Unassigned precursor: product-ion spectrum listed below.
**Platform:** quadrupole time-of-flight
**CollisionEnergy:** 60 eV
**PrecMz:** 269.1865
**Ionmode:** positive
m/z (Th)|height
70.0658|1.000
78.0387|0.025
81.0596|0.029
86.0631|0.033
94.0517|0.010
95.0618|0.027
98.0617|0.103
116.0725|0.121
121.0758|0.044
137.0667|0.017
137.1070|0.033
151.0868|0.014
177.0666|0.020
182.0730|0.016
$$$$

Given [M+H-H2O]+, one obtains M = 269.1865 + 17.0033 = 286.1898 Da.
Mass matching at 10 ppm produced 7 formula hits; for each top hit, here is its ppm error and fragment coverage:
C14H26N2O4 +1.9 ppm, 91%
C12H23FN6O -6.8 ppm, 84%
C14H26F4O -7.7 ppm, 1%
The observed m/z 98.0617 matches C5H8NO+, which is contained in C14H26N2O4 and absent from C12H23FN6O.
Consensus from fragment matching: C14H26N2O4 (+1.9 ppm error, RDBE 3).
Proposed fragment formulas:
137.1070 C8H13N2+, loss of C6H12O3
121.0758 C7H9N2+, loss of C7H16O3
116.0725 C5H10NO2+, loss of C9H15NO
98.0617 C5H8NO+, loss of C9H17NO2
70.0658 C4H8N+, loss of C10H17NO3; pyrrolinium (proline/pyrrolidine immonium)
Interpreted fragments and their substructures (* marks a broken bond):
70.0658 *C1CCCN1*
Structure: CC(O)C(CO)NC(=O)C1CCCN1C(=O)C(C)(C)C (C14H26N2O4).
